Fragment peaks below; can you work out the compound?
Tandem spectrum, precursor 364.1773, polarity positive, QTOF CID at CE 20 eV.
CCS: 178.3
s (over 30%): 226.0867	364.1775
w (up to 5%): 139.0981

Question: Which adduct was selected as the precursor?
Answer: [M+H]+
Question: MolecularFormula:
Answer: C20H21N5O2
Question: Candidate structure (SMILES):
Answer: COc1cccc(Nc2ccccc2C(=O)NC2CCc3ncnn3C2)c1
